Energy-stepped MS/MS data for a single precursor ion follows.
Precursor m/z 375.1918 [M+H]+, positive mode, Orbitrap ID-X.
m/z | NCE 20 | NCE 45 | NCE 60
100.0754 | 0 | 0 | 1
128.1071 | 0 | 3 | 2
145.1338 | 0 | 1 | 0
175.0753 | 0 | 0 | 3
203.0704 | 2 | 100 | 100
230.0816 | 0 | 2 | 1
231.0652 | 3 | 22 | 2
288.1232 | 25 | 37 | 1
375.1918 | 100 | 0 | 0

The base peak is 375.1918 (C20H27N2O5+) when the collision energy is low and 203.0704 (C12H11O3+) when it is high.
Fragment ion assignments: 288.1232 C16H18NO4+, 231.0652 C13H11O4+, 203.0704 C12H11O3+. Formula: C20H26N2O5. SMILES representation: Cc1c(CC(=O)NCCCN2CCOCC2)c(=O)oc2c(C)c(O)ccc12.
